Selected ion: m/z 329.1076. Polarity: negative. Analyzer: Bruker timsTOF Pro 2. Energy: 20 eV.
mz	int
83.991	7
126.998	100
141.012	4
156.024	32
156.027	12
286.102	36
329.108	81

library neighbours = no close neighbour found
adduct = [M-H]-
formula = C16H18N4O2S
fragments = 286.102 C15H16N3OS-; 156.024 C5H6N3OS-; 141.012 C5H5N2OS-; 126.998 C4H3N2OS-; 83.991 C3H2NS-
smiles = NC(=O)c1csc(CNC(=O)NC2CCCc3ccccc32)n1
